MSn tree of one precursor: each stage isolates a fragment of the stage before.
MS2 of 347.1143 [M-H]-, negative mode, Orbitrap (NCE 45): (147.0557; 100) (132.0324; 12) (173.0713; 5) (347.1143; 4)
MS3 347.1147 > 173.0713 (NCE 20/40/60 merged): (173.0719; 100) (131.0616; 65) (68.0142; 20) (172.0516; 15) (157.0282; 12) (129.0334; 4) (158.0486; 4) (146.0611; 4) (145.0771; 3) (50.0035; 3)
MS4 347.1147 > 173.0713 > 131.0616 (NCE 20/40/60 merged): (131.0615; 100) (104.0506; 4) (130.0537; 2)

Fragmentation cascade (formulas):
C19H15N4O3- -(C9H6N2O2)-> C10H9N2O- -(C2H2O)-> C8H7N2-
Formula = C19H16N4O3
Smiles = Cc1ccc(NC(=O)c2ccc3[nH]c(=O)n(C)c3c2)cc1-c1ncco1
